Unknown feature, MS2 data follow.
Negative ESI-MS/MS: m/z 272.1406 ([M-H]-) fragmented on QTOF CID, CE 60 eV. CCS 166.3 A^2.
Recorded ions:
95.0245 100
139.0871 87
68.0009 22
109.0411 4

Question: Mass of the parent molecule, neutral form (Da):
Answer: 273.1477
Question: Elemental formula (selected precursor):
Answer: C15H18N3O2-
Question: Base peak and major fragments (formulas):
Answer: 68.0009 C2N2O-
Question: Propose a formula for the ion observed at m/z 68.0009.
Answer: C2N2O-
Question: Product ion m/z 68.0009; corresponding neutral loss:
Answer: C13H18NO
Question: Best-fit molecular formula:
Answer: C15H19N3O2
Question: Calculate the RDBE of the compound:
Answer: 8
Question: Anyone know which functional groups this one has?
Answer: amide, benzene ring
Question: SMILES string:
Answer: O=C(Nc1nonc1-c1ccc(C)cc1)C(CC)CC
